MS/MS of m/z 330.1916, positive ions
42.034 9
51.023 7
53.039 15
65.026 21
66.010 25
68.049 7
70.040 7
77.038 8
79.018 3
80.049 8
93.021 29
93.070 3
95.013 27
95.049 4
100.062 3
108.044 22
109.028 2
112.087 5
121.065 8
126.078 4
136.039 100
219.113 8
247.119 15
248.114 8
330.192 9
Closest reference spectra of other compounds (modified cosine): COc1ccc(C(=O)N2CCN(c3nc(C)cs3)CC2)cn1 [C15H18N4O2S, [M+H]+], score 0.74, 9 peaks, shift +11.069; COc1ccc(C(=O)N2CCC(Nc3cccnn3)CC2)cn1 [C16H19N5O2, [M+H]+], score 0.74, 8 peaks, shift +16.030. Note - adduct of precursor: [M+H]+. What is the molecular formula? C17H23N5O2. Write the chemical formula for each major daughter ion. 219.113 C12H15N2O2+; 136.039 C7H6NO2+; 108.044 C6H6NO+; 93.021 C5H3NO+; 66.010 C4H2O+; 65.026 C4H3N+; 53.039 C4H5+; 42.034 C2H4N+. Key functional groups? amide; methoxy; pyridine; piperidine. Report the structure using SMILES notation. CCCn1cnnc1C1CCCCN1C(=O)c1ccc(OC)nc1. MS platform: Orbitrap ID-X, MSn scans merged into one pseudo-MS2. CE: NCE 20/30/40/60 merged.
